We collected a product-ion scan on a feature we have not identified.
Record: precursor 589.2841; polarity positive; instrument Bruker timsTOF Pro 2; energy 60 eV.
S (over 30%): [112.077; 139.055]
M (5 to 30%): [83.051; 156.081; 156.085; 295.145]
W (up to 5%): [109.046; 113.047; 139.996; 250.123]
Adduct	[2M+H]+
Formula	C15H19FN2O3
Groups	amide; lactam; methoxy; benzene ring; aryl fluoride
Smiles	COc1cc(F)cc(CNC(=O)C2CC(C)CC(=O)N2)c1
